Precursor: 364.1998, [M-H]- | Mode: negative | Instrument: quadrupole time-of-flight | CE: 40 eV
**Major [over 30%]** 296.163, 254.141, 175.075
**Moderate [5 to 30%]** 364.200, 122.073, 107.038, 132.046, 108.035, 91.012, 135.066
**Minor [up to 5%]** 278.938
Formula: C18H23N9
Smiles: Cc1cc(N2CCCC(Nc3cc(-n4cccn4)nc(N)n3)C2)nc(C)n1
